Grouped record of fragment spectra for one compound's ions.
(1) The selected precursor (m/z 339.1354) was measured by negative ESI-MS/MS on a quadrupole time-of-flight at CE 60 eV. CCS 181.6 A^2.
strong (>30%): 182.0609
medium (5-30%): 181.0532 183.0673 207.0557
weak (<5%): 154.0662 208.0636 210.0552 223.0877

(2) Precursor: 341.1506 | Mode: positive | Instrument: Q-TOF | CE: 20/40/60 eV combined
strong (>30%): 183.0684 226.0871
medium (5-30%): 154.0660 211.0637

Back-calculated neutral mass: 340.1427 from 339.1354 as [M-H]-, 340.1433 from 341.1506 as [M+H]+.
Q: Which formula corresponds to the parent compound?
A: C19H20N2O4
Q: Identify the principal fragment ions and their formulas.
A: from the [M-H]- precursor, 207.0557 C13H7N2O-, 182.0609 C12H8NO-, 181.0532 C12H7NO-, 154.0662 C11H8N-
Q: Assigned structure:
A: COc1cccc(Nc2ccccc2C(=O)N2CCC(C(=O)O)C2)c1
Q: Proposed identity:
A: 1-{2-[(3-methoxyphenyl)amino]benzoyl}pyrrolidine-3-carboxylic acid
